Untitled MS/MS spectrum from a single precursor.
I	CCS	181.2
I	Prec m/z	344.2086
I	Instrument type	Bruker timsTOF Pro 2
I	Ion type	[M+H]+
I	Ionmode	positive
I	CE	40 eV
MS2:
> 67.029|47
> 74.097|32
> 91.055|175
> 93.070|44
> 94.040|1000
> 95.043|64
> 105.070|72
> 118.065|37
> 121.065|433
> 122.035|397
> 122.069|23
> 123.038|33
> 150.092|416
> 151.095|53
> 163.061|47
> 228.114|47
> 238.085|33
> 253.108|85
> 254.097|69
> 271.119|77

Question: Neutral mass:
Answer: 343.2008
Question: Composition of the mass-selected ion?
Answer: C18H26N5O2+
Question: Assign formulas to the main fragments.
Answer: 150.092 C9H12NO+; 121.065 C8H9O+; 94.040 C4H4N3+
Question: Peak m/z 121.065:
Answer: C8H9O+
Question: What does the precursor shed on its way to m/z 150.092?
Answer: C9H14N4O
Question: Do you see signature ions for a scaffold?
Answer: 91.055 = benzyl/tropylium
Question: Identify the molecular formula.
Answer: C18H25N5O2
Question: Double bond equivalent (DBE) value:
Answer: 9
Question: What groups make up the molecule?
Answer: amide, methoxy, tertiary amine, aniline nitrogen, benzene ring
Question: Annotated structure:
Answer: O(C)c1cccc(C(CNC(=O)c2nccnc2N)N(CC)CC)c1
Question: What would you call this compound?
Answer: 3-amino-N-[2-(diethylamino)-2-(3-methoxyphenyl)ethyl]pyrazine-2-carboxamide
